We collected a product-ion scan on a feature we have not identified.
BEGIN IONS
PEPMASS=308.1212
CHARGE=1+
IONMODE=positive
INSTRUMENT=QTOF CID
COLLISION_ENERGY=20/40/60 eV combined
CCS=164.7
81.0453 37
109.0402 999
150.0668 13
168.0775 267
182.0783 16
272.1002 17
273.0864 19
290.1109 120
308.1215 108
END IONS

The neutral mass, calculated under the [M+H]+ assumption, is 308.1212 - 1.0073 = 307.1139 Da.
10 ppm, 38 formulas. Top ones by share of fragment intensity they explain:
C15H15F2N3O2 +2.2 ppm, 98%
C13H20F2NO3P -3.1 ppm, 100%
C10H21F3NO4P -6.9 ppm, 100%
C10H18FN5O3S +8.1 ppm, 100%
Candidates C15H15F2N3O2 and C13H20F2NO3P explain the spectrum equally; C15H15F2N3O2 is correct (+2.2 ppm, RDBE 9).
Fragments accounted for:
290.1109 C15H14F2N3O+, loss of water (H2O)
168.0775 C7H10N3O2+, loss of C8H6F2
Annotation: Cn1cnc(C(=O)N2CC(O)CC2c2cc(F)ccc2F)c1, C15H15F2N3O2
